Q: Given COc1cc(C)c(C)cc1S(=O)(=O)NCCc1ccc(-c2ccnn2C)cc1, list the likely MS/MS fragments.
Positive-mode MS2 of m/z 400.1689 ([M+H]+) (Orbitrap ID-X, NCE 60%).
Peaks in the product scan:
79.0541 / 8 "C6H7+"
105.0697 / 17 "C8H9+"
107.0854 / 8 "C8H11+"
123.0803 / 8 "C8H11O+"
133.0759 / 6
144.0807 / 8
151.0752 / 6
157.0759 / 35 "C10H9N2+"
171.0917 / 8 "C11H11N2+"
172.0994 / 100 "C11H12N2+"
185.1073 / 8 "C12H13N2+"
200.1181 / 20 "C12H14N3+"
